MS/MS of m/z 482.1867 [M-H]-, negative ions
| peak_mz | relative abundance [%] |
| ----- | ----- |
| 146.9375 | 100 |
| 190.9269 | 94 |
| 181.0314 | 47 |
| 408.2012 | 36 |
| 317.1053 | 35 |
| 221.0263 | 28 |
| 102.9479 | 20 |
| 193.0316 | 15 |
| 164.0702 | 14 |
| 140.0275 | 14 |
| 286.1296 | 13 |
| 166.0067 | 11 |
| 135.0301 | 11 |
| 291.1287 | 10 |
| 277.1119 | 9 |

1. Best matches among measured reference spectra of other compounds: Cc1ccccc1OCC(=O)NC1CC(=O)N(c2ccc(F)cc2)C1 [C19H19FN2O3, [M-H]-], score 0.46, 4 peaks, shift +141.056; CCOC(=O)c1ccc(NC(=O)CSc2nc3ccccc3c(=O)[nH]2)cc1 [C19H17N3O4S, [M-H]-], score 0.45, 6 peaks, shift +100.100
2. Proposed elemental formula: C24H29N5O4S
3. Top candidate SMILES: CCOC(=O)c1ccc(NC(=O)CSc2cc(N3CCC(C(=O)NC4CC4)CC3)ncn2)cc1
4. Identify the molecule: ETHYL 4-[2-({6-[4-(CYCLOPROPYLCARBAMOYL)PIPERIDIN-1-YL]PYRIMIDIN-4-YL}SULFANYL)ACETAMIDO]BENZOATE
5. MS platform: Orbitrap ID-X
6. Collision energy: 30% (normalized)
